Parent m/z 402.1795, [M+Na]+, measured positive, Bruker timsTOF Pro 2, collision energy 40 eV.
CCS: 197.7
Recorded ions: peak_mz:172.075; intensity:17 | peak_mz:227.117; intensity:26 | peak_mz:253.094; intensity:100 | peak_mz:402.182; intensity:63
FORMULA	C22H25N3O3
SMILES	O=C(NCc1cccc(NC(=O)C2CCC2)c1)NC1c2ccccc2CC1O
